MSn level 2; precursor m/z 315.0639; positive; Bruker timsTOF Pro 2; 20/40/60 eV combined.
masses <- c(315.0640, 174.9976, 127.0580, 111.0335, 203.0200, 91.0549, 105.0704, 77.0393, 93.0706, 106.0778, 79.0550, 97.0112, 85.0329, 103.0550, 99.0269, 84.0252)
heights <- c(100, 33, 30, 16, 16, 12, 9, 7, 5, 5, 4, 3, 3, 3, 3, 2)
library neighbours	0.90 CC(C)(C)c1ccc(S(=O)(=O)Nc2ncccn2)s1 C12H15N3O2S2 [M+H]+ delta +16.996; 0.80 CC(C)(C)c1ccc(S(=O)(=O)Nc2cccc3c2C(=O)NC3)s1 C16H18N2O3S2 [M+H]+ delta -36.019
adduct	[M+H]+
formula	C13H15FN2O2S2
rdbe	7
smiles	CC(C)(C)c1ccc(S(=O)(=O)Nc2ccncc2F)s1
name	5-tert-butyl-N-(3-fluoropyridin-4-yl)thiophene-2-sulfonamide
